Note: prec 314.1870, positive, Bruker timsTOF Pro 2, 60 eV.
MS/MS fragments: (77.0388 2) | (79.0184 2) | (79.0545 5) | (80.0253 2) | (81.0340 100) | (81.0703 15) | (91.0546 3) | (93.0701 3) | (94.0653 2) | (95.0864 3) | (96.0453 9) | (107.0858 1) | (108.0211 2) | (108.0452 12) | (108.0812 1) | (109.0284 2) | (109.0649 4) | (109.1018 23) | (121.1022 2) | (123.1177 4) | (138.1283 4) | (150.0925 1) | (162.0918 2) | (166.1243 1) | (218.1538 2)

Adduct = [M+H]+
Formula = C18H23N3O2
Smiles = O=C(c1ccc(Cn2cccn2)o1)N1CC(C)(C)C2CCCC21
